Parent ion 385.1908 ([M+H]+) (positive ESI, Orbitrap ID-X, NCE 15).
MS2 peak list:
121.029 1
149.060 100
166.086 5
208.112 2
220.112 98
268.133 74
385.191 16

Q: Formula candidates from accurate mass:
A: C25H24N2O2 (-0.7 ppm), C19H30Cl2N4 (-3.2 ppm), C14H26F2N4O6 (+3.9 ppm); 40 CHNOPSFCl formulas within 5 ppm
Q: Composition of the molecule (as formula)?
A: C25H24N2O2
Q: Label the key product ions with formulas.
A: 268.133 C17H18NO2+; 220.112 C16H14N+; 149.060 C9H9O2+
Q: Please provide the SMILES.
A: c12ccccc1c(C(CNC(=O)c1ccc(OCC)cc1)c1ccccc1)c[nH]2
Q: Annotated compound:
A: 4-ethoxy-N-[2-(1H-indol-3-yl)-2-phenylethyl]benzamide
